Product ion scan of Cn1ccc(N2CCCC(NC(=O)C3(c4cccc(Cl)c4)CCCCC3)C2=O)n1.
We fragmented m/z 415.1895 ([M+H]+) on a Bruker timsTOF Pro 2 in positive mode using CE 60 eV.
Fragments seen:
- intense (above 30% of base peak): 125.016 150.103
- moderate (5-30%): 177.114 151.031 81.070
- faint (below 5%): 98.072 108.055
